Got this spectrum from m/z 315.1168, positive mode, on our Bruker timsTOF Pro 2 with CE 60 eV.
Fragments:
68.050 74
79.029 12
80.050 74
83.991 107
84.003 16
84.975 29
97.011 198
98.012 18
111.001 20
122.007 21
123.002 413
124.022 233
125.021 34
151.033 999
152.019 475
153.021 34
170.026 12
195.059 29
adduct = [M+H-H2O]+
neutral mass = 332.1195
formula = C17H20N2O3S
rdbe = 9
groups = amide, methoxy, nitrile, thiophene
smiles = COC1CCc2c(sc(NC(=O)C3CC4CCC3O4)c2C#N)C1
